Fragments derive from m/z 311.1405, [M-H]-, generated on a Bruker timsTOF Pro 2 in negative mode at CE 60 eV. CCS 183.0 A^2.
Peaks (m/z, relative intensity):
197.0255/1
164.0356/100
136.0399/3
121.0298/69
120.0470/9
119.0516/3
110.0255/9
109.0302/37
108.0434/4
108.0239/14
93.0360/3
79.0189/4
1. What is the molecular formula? C18H20N2O3
2. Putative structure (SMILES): CN1CCC(CNC(=O)c2cc(O)cc(O)c2)c2ccccc21
